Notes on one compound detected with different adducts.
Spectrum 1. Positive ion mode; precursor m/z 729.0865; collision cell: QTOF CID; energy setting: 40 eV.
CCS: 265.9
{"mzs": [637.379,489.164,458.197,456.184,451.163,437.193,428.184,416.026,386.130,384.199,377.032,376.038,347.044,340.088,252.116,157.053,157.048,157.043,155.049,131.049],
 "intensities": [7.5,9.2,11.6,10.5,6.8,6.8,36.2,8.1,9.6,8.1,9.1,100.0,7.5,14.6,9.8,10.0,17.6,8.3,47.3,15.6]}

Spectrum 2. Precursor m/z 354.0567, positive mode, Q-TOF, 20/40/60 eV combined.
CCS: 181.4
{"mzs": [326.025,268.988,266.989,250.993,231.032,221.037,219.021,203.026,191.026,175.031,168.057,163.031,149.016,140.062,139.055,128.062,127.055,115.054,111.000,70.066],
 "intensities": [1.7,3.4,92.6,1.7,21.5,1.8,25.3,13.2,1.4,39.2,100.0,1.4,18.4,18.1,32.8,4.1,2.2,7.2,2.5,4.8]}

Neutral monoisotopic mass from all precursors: 353.0486 from 729.0865 as [2M+Na]+; 353.0494 from 354.0567 as [M+H]+.
Which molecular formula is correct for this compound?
C16H16ClNO4S
Formula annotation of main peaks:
from the [M+H]+ precursor, 266.989 C12H8ClO3S+; 203.026 C12H8ClO+; 175.031 C11H8Cl+; 140.062 C11H8+; 139.055 C11H7+
Propose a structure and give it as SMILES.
O=S(=O)(NC1CCOC1)c1ccc(Oc2ccccc2Cl)cc1
